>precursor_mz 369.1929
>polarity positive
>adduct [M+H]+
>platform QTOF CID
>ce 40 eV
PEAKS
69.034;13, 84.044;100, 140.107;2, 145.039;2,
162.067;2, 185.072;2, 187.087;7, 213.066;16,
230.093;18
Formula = C20H24N4O3
Smiles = C1C(=O)N(C(C)(C)C)CC1NC(=O)c1cccc(-c2noc(C3CC3)n2)c1
